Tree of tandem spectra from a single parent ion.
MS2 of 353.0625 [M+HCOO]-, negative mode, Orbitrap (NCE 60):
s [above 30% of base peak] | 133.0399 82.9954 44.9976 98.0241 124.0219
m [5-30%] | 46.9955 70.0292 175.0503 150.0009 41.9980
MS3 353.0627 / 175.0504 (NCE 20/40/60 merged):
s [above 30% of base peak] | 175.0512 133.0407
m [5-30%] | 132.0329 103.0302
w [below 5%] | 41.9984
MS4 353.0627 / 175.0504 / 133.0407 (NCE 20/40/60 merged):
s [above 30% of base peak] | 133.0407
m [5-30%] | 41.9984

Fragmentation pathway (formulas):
C15H17N2O4S2-, minus C6H10O2S2 gives C9H7N2O2-, minus C2H2O gives C7H5N2O-
1. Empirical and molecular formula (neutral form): C14H16N2O2S2
2. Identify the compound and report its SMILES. CSc1ncccc1C(=O)NCC(C)(O)c1cccs1
